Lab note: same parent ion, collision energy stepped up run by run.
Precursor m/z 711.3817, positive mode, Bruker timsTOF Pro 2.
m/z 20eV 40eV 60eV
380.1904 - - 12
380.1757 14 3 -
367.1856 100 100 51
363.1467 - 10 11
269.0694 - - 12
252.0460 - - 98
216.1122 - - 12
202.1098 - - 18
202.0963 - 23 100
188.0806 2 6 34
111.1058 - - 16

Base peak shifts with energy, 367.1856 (C17H24N6NaO2+) first, then 202.0963 (C11H12N3O+) at the top of the ramp.
{"adduct": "[2M+Na]+", "fragments": "367.1856 C17H24N6NaO2+, 216.1122 C12H14N3O+, 202.0963 C11H12N3O+, 188.0806 C8H11N3NaO+", "formula": "C17H24N6O2", "smiles": "CC(C)(C)n1nccc1NC(=O)NC1(c2ncccn2)CCOCC1"}
